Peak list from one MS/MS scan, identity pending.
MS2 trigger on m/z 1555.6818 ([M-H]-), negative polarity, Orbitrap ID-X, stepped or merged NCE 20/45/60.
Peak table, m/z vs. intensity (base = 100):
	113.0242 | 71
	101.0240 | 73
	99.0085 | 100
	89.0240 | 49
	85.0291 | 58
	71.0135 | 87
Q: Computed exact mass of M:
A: 1556.6882
Q: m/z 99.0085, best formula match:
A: C4H3O3-
Q: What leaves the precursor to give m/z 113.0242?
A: C66H106O34
Q: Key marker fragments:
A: 113.0242 = hexuronic-acid or hexose ring fragment
Q: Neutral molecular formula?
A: C71H112O37
Q: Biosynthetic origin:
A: Terpenoids; Triterpenoids; Oleanane triterpenoids
Q: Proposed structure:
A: CC1OC(OC2C(C)OC(OC(=O)C34CCC(C)(C)CC3C3=CCC5C6(C)CCC(OC7OC(C(=O)O)C(O)C(O)C7OC7OC(CO)C(O)C(O)C7O)C(C)(C=O)C6CCC5(C)C3(C)CC4O)C(OC3OC(C)C(OC4OCC(O)C(OC5OC(CO)C(O)C(O)C5O)C4O)C(O)C3O)C2O)C(O)C(O)C1O
Q: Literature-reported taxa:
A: Gypsophila vaccaria
